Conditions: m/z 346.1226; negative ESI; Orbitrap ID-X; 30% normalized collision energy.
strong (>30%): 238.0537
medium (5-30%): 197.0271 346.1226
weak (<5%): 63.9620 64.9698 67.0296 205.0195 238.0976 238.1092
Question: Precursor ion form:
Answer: [M-H]-
Question: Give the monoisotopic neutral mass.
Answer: 347.1304
Question: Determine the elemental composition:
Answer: C17H21N3O3S
Question: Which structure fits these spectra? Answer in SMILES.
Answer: c1ccn(CC2CC(NS(=O)(=O)c3ccc4c(c3)CC(C)O4)C2)n1
